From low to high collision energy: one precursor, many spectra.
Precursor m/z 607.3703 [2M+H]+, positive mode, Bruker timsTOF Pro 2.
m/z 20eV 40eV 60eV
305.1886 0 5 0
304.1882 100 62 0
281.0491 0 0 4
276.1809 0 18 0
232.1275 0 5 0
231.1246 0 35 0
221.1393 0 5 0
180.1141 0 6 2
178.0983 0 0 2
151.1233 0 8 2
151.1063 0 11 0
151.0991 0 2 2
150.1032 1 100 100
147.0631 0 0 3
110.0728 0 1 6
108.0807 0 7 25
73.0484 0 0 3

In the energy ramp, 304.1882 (C14H22N7O+) starts as the base peak and 150.1032 (C8H12N3+) ends as it.
Q: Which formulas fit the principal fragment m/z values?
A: 304.1882 C14H22N7O+; 150.1032 C8H12N3+
Q: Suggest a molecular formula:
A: C14H21N7O
Q: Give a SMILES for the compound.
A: CCNCc1cn(C2CCCN(c3cnn(C)c3)C2=O)nn1
Q: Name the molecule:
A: 3-{4-[(ethylamino)methyl]-1H-1,2,3-triazol-1-yl}-1-(1-methyl-1H-pyrazol-4-yl)piperidin-2-one
